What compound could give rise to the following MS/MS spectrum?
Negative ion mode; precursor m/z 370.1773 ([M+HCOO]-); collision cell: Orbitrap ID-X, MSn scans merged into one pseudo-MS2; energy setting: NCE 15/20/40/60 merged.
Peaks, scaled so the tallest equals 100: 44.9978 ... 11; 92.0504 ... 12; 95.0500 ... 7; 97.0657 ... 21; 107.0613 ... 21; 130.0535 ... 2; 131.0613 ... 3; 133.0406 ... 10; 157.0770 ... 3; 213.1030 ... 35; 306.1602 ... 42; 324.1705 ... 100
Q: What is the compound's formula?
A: C19H23N3O2
Q: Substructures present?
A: amide, aniline nitrogen, benzene ring
Q: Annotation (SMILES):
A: Nc1ccccc1NC(=O)CCCCCC(=O)Nc1ccccc1
